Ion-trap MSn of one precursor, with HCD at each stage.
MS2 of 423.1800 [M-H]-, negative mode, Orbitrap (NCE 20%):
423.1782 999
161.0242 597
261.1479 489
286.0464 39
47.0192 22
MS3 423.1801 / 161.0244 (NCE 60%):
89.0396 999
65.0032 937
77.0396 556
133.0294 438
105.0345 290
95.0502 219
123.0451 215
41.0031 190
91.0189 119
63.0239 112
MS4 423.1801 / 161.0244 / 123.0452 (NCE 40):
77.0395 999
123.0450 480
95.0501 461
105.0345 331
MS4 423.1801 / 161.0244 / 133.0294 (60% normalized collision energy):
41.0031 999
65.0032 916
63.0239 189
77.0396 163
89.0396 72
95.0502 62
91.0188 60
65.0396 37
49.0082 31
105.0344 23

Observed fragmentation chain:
C25H27O6-, minus C16H22O3 gives C9H5O3-, minus CO gives C8H5O2-
{"formula": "C25H28O6", "class": "Phenylpropanoids and polyketides > Isoflavonoids > Isoflavans", "name": "Orientanol E", "smiles": "Oc1ccc(C2COc3c(CC=C(C)C)c(O)c(CC=C(C)C)c(O)c3C2=O)c(O)c1"}
